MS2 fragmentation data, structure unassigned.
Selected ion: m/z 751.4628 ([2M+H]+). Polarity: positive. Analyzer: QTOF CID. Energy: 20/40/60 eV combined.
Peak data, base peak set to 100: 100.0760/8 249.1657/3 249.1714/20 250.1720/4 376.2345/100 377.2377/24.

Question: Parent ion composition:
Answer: C38H59N10O6+
Question: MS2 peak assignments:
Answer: 376.2345 C19H30N5O3+; 249.1714 C13H21N4O+; 100.0760 C5H10NO+
Question: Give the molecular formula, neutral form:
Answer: C19H29N5O3
Question: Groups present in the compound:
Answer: amide, secondary amine, piperidine, morpholine, pyrimidine
Question: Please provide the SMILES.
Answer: CC1OCCNC1C(=O)N1CCC(c2nccc(N3CCOCC3)n2)CC1
